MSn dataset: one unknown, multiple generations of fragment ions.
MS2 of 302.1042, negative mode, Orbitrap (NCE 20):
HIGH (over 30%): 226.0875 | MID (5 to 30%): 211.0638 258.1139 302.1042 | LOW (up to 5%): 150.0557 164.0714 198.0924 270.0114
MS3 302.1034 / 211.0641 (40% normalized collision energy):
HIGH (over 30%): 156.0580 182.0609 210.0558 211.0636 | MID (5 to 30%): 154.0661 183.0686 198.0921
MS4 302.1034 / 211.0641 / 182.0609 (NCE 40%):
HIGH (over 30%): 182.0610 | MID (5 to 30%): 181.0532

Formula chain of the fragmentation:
C16H16NO5-, minus C3H7O3 gives C13H9NO2-, minus CHO gives C12H8NO-
PRECURSOR_TYPE: [M-H]-
Candidate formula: C16H17NO5
Identify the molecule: 5-{[(2-methoxy-5-methylphenyl)formamido]methyl}-2-methylfuran-3-carboxylic acid
Structure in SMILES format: COc1ccc(C)cc1C(=O)NCc1cc(C(=O)O)c(C)o1
